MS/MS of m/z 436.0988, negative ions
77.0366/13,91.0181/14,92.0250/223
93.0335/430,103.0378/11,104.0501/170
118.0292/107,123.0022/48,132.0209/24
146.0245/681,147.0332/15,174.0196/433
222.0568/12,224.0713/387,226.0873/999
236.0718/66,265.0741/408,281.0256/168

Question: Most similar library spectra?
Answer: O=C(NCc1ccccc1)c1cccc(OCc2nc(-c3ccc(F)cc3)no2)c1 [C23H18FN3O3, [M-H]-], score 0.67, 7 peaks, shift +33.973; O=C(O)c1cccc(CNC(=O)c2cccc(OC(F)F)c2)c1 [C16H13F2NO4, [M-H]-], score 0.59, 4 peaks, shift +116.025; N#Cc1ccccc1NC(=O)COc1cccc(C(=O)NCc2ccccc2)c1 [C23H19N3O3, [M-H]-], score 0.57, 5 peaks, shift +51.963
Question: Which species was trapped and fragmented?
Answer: [M+HCOO]-
Question: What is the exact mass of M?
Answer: 391.0991
Question: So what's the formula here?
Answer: C21H17N3O3S
Question: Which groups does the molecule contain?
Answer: amide, benzene ring, thiophene
Question: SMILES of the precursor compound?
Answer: c1ccccc1CNC(=O)c1cccc(OCc2nc(-c3ccsc3)no2)c1
Question: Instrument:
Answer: Bruker timsTOF Pro 2
Question: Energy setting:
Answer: 60 eV
Question: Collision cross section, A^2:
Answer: 279.6
